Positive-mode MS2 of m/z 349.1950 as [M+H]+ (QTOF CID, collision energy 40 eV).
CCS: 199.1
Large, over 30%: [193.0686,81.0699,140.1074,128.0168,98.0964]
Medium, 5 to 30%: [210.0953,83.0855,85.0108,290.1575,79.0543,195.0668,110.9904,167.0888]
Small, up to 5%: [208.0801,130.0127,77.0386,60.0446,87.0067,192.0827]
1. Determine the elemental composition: C19H28N2O2S
2. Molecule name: 5-cyclohexyl-N-(4-acetamidocyclohexyl)thiophene-3-carboxamide
3. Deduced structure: c1sc(C2CCCCC2)cc1C(=O)NC1CCC(NC(C)=O)CC1
